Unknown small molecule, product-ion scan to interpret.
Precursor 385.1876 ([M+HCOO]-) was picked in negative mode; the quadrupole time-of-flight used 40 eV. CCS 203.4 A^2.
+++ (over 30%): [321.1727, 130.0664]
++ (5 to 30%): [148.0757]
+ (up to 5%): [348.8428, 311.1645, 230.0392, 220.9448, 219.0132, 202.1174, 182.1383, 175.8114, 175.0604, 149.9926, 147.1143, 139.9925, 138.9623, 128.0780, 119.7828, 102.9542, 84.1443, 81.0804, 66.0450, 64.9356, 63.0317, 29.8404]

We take [M+HCOO]-, so the intact neutral weighs 385.1876 - 44.9982 = 340.1894 Da.
Candidates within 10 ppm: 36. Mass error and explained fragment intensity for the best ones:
C19H24N4O2 -1.6 ppm, 87%
C12H21FN10O +3.0 ppm, 89%
C12H24N10S -3.6 ppm, 88%
C17H23F3N4 +5.6 ppm, 88%
The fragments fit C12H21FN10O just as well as C19H24N4O2, but the true formula is C19H24N4O2 (-1.6 ppm, RDBE 10).
Fragment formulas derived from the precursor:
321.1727 C19H21N4O-, loss of CH4O3
148.0757 C9H10NO-, loss of C11H15N3O3
130.0664 C9H8N-, loss of C11H17N3O4
Substructures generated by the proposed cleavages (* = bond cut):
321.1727 *C1Cc2ccccc2C1NC(=O)NCc1ccn(C2CCCC2)n1
148.0757 *NC1c2ccccc2CC1O
130.0664 *NC1c2ccccc2CC1*
Solution: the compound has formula C19H24N4O2 and SMILES O=C(NCc1ccn(C2CCCC2)n1)NC1c2ccccc2CC1O.
